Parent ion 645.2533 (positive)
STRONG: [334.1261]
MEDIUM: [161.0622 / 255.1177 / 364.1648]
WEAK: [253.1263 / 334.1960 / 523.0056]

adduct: [2M+Na]+
neutral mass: 311.1333
formula: C16H19F2NO3
groups: carboxylic acid, amide, benzene ring, piperidine, aryl fluoride
smiles: Cc1ccc(C(=O)N2CCCC(CCC(=O)O)C2)c(F)c1F
instrument: Bruker timsTOF Pro 2
collision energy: 60 eV
ccs: 237.9
